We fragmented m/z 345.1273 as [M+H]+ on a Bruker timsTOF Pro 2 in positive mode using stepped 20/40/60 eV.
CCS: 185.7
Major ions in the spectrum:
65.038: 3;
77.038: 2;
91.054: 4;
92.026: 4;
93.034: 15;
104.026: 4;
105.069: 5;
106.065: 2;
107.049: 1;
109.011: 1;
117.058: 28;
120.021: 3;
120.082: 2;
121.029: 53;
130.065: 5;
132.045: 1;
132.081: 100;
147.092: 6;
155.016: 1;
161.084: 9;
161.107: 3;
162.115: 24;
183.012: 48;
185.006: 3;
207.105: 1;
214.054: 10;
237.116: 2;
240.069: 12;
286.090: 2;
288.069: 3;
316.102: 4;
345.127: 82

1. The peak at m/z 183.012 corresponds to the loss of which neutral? C10H14N2
2. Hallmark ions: 91.054 = benzyl/tropylium
3. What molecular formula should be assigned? C18H20N2O3S
4. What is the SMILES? CN1CCN(C(=O)c2ccc(S(C)(=O)=O)cc2)c2ccccc2C1
